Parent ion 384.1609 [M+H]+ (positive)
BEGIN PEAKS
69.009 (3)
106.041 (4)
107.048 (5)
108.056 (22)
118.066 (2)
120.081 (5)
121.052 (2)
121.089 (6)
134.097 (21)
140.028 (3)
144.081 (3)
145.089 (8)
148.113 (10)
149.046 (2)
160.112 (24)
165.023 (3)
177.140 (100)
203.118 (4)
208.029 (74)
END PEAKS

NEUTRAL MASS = 383.1528
CANDIDATE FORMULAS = C13H24F2N5O4P (+0.6 ppm), C18H21N7OS (+2.1 ppm), C11H22FN7O7 (-7.4 ppm); 90 CHNOPSFCl formulas within 10 ppm
FORMULA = C18H21N7OS
PRECURSOR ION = C18H22N7OS+
FRAGMENTS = 208.029 C7H6N5OS+, 177.140 C11H17N2+, 160.112 C11H14N+, 134.097 C9H12N+, 108.056 C5H6N3+
SMILES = Cc1[nH]ncc1-c1nnc(NC(=O)N2Cc3ccccc3N(C)CC2C)s1
INSTRUMENT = Bruker timsTOF Pro 2
COLLISION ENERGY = stepped 20/40/60 eV
CCS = 193.6
